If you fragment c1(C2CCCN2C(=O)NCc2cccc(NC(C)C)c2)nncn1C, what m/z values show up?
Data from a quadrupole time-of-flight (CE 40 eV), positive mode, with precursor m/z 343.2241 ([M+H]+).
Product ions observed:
**intense** 84.0560
**moderate** 148.1127 70.0657 179.0937 133.0891 149.0716
**faint** 131.0858 106.0653 191.1192
CCS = 177.1
